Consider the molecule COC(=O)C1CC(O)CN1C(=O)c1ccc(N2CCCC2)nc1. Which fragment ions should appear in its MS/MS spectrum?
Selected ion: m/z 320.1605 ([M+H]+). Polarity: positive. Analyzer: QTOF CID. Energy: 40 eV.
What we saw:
m/z 126.0552:68 [C6H8NO2+] 133.0399:111 [C7H5N2O+] 144.0657:250 [C6H10NO3+] 147.0916:89 [C9H11N2+] 148.0993:168 [C9H12N2+] 175.0872:1000 [C10H11N2O+] 177.1026:229 [C10H13N2O+] 242.1284:64 [C14H16N3O+] 260.1403:92 [C14H18N3O2+] 278.1132:68 [C13H16N3O4+] 318.1456:138 320.1607:394 [C16H22N3O4+]
